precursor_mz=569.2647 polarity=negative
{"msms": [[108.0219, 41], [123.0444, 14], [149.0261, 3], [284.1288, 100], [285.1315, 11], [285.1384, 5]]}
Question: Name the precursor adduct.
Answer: [2M-H]-
Question: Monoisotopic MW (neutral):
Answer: 285.1365
Question: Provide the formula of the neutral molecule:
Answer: C17H19NO3
Question: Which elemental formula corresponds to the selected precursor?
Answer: C34H37N2O6-
Question: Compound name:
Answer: 2-(4-hydroxyphenoxy)-N-(3-phenylpropyl)acetamide
Question: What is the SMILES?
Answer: O=C(COc1ccc(O)cc1)NCCCc1ccccc1
Question: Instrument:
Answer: Bruker timsTOF Pro 2
Question: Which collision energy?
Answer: 20/40/60 eV combined
Question: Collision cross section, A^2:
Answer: 236.7
